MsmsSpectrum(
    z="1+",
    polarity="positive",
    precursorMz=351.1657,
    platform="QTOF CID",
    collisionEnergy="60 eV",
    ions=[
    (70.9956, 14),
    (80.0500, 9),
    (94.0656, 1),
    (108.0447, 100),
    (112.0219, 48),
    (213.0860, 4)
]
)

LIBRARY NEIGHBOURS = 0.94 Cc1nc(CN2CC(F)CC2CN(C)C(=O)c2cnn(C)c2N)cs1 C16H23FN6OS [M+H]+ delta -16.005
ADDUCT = [M+H]+
FORMULA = C17H23FN4OS
FRAGMENTS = 213.0860 C10H14FN2S+, 112.0219 C5H6NS+, 108.0447 C6H6NO+, 80.0500 C5H6N+
GROUPS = amide; tertiary amine; pyrrolidine; thiazole
SMILES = O=C(c1cc[nH]c1C)N(C)CC1CC(F)CN1Cc1csc(C)n1
